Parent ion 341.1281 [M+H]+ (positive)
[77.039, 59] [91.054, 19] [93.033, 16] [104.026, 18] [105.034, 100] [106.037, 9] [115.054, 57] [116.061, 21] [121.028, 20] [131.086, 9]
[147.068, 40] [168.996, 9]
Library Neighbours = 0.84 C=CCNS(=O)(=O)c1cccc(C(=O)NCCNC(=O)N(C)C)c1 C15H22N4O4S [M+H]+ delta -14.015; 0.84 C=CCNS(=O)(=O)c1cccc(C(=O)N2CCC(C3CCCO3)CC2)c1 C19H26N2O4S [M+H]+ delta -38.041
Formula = C14H20N4O4S
Precursor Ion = C14H21N4O4S+
Smiles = CNC(=O)NCCNC(=O)c1cccc(S(=O)(=O)NCC=C)c1
Instrument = Bruker timsTOF Pro 2
Collision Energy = 60 eV
Ccs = 187.5
